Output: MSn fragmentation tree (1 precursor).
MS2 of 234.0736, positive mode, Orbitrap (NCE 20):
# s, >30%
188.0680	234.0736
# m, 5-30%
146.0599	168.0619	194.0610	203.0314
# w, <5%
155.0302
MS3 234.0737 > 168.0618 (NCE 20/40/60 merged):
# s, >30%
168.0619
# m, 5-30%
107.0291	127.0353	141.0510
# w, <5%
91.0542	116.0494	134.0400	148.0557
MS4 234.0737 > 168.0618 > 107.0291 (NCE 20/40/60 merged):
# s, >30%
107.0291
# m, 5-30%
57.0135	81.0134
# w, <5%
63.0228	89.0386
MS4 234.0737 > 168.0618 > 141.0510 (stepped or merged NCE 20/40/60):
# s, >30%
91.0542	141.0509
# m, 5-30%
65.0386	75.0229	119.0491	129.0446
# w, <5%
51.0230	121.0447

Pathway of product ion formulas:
C10H11F3NO2+ -(CH3FO2)-> C9H8F2N+ -(C2H4FN)-> C7H4F+
C10H11F3NO2+ -(CH3FO2)-> C9H8F2N+ -(CHN)-> C8H7F2+
Q: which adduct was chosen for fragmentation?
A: [M+H]+
Q: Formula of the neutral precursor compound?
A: C10H10F3NO2
Q: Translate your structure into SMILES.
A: CNC(C(=O)O)c1ccccc1C(F)(F)F
